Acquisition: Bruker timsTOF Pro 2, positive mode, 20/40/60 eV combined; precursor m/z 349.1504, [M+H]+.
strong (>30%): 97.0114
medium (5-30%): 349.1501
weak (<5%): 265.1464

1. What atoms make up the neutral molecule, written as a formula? C17H21FN4OS
2. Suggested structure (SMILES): Cc1ncc(C(=O)NCC2CC(F)CN2Cc2cccs2)c(C)n1
